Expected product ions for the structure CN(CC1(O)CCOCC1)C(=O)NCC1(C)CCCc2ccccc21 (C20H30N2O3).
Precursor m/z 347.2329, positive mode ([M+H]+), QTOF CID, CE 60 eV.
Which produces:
(128.108,139)
(117.070,999)
(115.055,221)
(110.097,149)
(98.097,69)
(97.065,395)
(95.073,70)
(91.054,130)
(82.065,136)
(79.054,133)
(77.039,78)
(67.055,106)
Collision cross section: 184.5
